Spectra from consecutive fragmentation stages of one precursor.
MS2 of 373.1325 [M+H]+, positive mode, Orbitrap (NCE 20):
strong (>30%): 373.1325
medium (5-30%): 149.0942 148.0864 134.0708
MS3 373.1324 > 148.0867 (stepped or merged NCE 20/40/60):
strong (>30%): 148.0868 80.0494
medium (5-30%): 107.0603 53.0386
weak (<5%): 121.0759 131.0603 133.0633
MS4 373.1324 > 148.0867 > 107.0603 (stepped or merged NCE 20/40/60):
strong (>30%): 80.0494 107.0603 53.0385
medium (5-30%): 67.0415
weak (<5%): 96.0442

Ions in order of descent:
C18H21N4O3S+ -(C10H11NO3S)-> C8H10N3+ -(C2H3N)-> C6H7N2+
Question: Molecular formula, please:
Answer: C18H20N4O3S
Question: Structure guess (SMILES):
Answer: Cc1ncc(NS(=O)(=O)c2ccc3c(c2)CCCC(=O)N3)c(C2CC2)n1
